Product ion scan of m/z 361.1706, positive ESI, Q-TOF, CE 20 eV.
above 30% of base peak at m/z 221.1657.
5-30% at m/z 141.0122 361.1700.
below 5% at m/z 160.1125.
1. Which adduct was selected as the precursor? [M+H]+
2. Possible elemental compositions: C18H24N4O2S (+3.7 ppm), C15H28N4O2S2 (-5.7 ppm), C13H22F2N8S (-6.4 ppm); 72 CHNOPSFCl formulas within 10 ppm
3. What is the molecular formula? C18H24N4O2S
4. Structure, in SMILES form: Cc1cnc(NC(=O)N(C)CC2(O)CCN(Cc3ccccc3)C2)s1
5. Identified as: 3-[(1-benzyl-3-hydroxypyrrolidin-3-yl)methyl]-3-methyl-1-(5-methyl-1,3-thiazol-2-yl)urea
